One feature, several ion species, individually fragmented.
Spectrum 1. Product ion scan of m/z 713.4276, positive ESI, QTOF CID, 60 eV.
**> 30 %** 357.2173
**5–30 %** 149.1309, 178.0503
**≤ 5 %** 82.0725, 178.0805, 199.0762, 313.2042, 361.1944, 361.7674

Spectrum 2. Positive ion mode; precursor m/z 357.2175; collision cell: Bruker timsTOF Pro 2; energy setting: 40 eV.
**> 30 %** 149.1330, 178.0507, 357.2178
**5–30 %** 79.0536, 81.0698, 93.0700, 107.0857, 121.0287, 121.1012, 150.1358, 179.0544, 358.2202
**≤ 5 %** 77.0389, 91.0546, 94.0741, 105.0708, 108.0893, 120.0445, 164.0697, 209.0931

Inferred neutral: 356.2102 from 713.4276 as [2M+H]+, 356.2102 from 357.2175 as [M+H]+
1. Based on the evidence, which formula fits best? C21H28N2O3
2. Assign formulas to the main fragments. from the [M+H]+ precursor, 178.0507 C9H8NO3+, 149.1330 C11H17+, 121.0287 C7H5O2+, 93.0700 C7H9+, 81.0698 C6H9+
3. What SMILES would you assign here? CN(CC12CC3CC(CC(C3)C1)C2)C(=O)c1ccc(OCC(N)=O)cc1
